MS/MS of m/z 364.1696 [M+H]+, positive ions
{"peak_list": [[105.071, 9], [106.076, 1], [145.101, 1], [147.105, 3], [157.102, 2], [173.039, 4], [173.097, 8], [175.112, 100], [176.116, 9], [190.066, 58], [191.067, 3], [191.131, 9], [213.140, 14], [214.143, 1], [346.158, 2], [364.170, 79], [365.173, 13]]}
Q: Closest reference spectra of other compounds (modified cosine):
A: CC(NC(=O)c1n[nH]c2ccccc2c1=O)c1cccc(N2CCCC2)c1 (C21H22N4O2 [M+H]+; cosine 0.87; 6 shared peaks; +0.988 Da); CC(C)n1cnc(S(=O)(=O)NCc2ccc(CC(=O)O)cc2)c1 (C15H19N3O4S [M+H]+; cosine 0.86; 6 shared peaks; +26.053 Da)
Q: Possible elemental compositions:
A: C10H27ClFN7O2S (+1.0 ppm), C18H25N3O3S (+1.8 ppm), C18H28ClF2NS (+6.7 ppm); 65 CHNOPSFCl formulas within 10 ppm
Q: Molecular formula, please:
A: C18H25N3O3S
Q: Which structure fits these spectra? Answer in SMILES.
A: Cc1ccc(C2OCCCC2NS(=O)(=O)c2cn(C(C)C)cn2)cc1
Q: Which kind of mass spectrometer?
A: Bruker timsTOF Pro 2
Q: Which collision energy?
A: 20 eV
Q: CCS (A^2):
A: 183.1
